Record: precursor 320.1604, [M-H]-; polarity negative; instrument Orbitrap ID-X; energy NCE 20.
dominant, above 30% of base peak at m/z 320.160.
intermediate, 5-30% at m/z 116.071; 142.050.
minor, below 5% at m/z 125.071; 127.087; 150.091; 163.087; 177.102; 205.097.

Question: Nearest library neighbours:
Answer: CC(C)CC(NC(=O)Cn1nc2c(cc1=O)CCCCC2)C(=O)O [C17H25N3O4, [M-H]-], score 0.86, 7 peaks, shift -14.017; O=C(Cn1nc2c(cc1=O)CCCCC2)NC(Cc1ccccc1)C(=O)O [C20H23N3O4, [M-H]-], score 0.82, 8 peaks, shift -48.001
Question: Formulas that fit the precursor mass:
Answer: C17H24FN3S (+0.6 ppm), C16H23N3O4 (-3.7 ppm), C14H22F3N3O2 (+3.9 ppm), C12H19N9O2 (+4.7 ppm); 12 CHNOPSFCl formulas within 5 ppm
Question: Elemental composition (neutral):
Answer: C16H23N3O4
Question: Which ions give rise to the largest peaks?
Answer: 142.050 C6H8NO3-; 116.071 C5H10NO2-
Question: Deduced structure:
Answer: CC(C)C(NC(=O)Cn1nc2c(cc1=O)CCCCC2)C(=O)O
